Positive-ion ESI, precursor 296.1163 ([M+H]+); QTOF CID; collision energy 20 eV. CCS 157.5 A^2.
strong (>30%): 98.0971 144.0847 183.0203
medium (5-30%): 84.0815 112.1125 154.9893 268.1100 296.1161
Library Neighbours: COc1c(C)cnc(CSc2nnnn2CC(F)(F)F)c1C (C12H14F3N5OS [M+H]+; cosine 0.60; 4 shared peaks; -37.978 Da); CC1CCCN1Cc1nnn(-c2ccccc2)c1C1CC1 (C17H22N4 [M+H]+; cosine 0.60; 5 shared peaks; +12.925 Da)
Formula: C10H16F3N5S
Precursor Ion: C10H17F3N5S+
Smiles: n1nnc(SCCN2CCCCC2)n1CC(F)(F)F
